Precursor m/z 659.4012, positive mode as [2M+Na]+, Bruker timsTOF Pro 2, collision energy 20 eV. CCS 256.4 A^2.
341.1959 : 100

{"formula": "C17H26N4O2"}
